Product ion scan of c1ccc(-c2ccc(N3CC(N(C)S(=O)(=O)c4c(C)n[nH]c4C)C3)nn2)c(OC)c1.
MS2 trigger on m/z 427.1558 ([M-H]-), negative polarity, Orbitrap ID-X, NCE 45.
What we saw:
107.061 9
135.079 65 "C7H9N3-"
150.103 100
158.015 44
185.059 16
198.066 29
200.082 27
255.124 8
